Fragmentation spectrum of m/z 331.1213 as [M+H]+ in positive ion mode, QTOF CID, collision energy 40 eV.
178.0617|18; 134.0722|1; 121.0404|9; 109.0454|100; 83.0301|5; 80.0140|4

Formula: C16H15FN4O3
Fragments: 109.0454 C7H6F+
Diagnostic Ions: 109.0454 = fluorobenzyl
Smiles: Cc1c(C#N)c(=O)n(CC(=O)NCc2ccc(F)cc2)c(=O)n1C
